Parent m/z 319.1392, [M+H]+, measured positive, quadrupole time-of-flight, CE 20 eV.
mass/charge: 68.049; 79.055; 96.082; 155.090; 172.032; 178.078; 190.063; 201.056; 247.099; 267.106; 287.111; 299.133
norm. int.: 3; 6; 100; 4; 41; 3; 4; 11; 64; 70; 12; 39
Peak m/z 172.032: C6H4F2N3O+. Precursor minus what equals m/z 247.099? CH6F2O. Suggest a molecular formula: C13H17F3N4O2. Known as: 4-(methoxymethyl)-N-[1-methyl-3-(trifluoromethyl)-1H-pyrazol-4-yl]-1,2,3,6-tetrahydropyridine-1-carboxamide. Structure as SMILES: COCC1=CCN(C(=O)Nc2cn(C)nc2C(F)(F)F)CC1.
